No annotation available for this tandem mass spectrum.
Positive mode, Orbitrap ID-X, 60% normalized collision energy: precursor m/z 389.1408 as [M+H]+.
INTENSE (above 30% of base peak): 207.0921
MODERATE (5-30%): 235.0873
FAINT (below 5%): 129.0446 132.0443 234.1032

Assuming [M+H]+, subtracting the adduct gives 389.1408 - 1.0073 = 388.1335 Da for the neutral.
formula_candidates=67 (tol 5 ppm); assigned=C22H17FN4O2; error=-0.1 ppm; rdbe=16
What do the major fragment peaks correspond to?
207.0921 C14H11N2+, loss of C8H7FN2O2
132.0443 C8H6NO+, loss of C14H12FN3O
These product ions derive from O=C(Nc1ccccc1F)NC1N=C(c2ccccc2)c2ccccc2NC1=O, molecular formula C22H17FN4O2.
